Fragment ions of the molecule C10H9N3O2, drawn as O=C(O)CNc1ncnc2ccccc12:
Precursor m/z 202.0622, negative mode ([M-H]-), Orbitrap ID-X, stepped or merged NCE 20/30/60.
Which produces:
- strong (above 30% of base peak): 158.0718 [C9H8N3-],142.0413 [C8H4N3-]
- medium (5-30%): 131.0611 [C8H7N2-],202.0612 [C10H8N3O2-]
- weak (below 5%): 102.0350,147.0564
